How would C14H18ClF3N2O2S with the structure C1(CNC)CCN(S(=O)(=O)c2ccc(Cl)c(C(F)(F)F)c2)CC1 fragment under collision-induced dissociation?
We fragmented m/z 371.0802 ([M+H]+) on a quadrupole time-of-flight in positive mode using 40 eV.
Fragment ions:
m/z 96.081(7) 97.089(17) 178.988(48) 206.994(38) 242.950(77) 271.976(11) 340.039(100)
CCS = 181.0
